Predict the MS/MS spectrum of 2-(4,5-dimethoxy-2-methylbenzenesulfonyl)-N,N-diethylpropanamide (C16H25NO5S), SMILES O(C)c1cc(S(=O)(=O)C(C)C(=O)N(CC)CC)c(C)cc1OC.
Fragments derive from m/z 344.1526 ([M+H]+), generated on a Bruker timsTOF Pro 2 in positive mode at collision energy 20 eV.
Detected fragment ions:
# LOW ABUNDANCE (below 5%)
215.037
# LESS ABUNDANT (5-30%)
128.108 179.107 344.153 72.081 192.070 280.191 100.113 74.097 151.076
# ABUNDANT (above 30% of base peak)
152.084
